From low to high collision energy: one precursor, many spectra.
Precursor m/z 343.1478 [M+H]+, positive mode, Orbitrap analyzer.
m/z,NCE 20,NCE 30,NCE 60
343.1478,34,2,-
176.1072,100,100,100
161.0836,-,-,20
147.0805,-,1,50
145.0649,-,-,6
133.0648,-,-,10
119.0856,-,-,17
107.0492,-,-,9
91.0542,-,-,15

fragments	176.1072 C11H14NO+, 161.0836 C10H11NO+, 147.0805 C10H11O+, 133.0648 C9H9O+, 119.0856 C9H11+, 91.0542 C7H7+
formula	C19H22N2O2S
smiles	CSc1cccc(NC(=O)CN2CCc3ccc(O)cc3CC2)c1
